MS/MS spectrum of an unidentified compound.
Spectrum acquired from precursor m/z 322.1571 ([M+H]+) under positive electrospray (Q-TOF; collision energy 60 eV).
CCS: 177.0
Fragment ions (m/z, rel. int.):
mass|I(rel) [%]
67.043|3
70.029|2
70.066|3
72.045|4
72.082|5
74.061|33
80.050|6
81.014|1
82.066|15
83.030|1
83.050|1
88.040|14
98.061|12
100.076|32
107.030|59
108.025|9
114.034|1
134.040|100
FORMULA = C16H20FN3O3
SMILES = CCOCC1CN(C(=O)NCc2ccc(C#N)c(F)c2)CCO1
